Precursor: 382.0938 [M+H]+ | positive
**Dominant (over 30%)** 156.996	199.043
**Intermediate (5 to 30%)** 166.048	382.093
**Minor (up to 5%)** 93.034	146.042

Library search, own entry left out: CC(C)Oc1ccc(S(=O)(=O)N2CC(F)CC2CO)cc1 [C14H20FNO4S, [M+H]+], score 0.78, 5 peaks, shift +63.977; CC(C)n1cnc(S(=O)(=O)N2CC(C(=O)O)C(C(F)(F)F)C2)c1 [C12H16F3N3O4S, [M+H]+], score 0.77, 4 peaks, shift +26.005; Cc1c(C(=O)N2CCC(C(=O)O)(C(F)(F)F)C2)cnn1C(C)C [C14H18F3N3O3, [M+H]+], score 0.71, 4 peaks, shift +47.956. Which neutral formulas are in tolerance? C17H16FNO8 (+1.4 ppm), C15H18F3NO5S (+2.0 ppm), C15H22Cl2FN3OS (+5.4 ppm); 144 CHNOPSFCl formulas within 10 ppm. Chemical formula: C15H18F3NO5S. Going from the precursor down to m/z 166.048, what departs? C9H12O4S. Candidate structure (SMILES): CC(C)Oc1ccc(S(=O)(=O)N2CCC(C(=O)O)(C(F)(F)F)C2)cc1. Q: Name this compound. 1-[4-(propan-2-yloxy)benzenesulfonyl]-3-(trifluoromethyl)pyrrolidine-3-carboxylic acid. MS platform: Bruker timsTOF Pro 2. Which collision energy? 20 eV. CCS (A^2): 191.2.
